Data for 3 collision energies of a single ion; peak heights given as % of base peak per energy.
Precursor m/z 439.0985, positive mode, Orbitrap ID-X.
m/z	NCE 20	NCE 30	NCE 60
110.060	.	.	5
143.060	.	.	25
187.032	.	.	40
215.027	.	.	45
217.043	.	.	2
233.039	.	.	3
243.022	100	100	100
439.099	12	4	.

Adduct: [M+H]+
Suggest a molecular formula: C22H19ClN4O2S
Predicted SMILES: Cc1ccc2nc3sc(C(=O)N4CCN(c5cccc(Cl)c5)CC4)cc3c(=O)n2c1
